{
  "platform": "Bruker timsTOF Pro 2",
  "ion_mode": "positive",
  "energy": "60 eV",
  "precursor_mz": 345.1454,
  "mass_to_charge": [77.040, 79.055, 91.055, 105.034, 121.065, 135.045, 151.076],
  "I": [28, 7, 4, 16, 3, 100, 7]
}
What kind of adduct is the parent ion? [M+H]+. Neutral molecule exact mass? 344.1372. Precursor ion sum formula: C18H21N2O5+. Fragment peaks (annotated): 151.076 C9H11O2+, 135.045 C8H7O2+, 105.034 C7H5O+, 91.055 C7H7+, 79.055 C6H7+, 77.040 C6H5+. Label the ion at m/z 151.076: C9H11O2+. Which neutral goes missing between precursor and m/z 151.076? C9H10N2O3. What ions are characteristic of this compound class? 135.045 = methylenedioxybenzyl or methoxybenzoyl, 91.055 = benzyl/tropylium, 77.040 = phenyl. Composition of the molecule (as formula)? C18H20N2O5. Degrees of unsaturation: 10. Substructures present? methoxy, urea, benzene ring. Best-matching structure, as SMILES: COc1cc(CNC(=O)NCc2ccc3c(c2)OCO3)cc(OC)c1.
